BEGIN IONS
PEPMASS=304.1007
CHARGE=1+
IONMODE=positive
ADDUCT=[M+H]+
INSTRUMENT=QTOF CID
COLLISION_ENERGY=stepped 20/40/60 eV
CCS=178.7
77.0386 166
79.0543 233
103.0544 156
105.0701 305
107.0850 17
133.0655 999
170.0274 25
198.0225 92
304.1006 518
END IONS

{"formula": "C16H17NO3S", "smiles": "CCc1ccc(C(=O)Nc2cccc(S(C)(=O)=O)c2)cc1"}
